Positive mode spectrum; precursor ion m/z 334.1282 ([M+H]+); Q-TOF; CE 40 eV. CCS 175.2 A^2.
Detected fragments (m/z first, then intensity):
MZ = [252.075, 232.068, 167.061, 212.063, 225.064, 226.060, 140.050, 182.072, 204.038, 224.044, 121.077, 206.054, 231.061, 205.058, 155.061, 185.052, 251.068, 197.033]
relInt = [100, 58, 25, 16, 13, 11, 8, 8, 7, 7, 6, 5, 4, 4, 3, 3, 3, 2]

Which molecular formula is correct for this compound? C16H14F3N5. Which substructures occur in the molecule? benzene ring; pyrazole; pyrimidine; trifluoromethyl. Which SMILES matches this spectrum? Cc1cnn(C2CN(c3nc(C(F)(F)F)nc4ccccc34)C2)c1.
